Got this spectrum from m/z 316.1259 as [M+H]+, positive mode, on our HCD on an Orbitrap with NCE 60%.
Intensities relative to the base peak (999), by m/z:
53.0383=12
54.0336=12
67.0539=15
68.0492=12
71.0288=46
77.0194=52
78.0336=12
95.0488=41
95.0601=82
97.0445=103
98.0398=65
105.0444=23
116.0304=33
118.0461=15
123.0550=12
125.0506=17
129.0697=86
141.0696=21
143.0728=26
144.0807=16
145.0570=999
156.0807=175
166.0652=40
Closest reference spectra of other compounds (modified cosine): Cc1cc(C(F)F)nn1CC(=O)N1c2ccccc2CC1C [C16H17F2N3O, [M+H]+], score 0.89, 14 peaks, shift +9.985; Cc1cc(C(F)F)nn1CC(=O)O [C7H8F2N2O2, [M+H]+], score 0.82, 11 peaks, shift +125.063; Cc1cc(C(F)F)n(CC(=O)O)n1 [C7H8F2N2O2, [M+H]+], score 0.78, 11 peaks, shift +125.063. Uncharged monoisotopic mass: 315.1183. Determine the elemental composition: C17H15F2N3O. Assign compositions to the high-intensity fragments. 166.0652 C12H8N+, 156.0807 C11H10N+, 145.0570 C6H7F2N2+, 129.0697 C10H9+, 116.0304 C5H4F2N+, 98.0398 C5H5FN+, 95.0601 C5H7N2+. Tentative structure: Cc1cc(C(F)F)nn1CC(=O)Nc1cccc2ccccc12. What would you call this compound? 2-[3-(difluoromethyl)-5-methyl-1H-pyrazol-1-yl]-N-(1-naphthyl)acetamide.
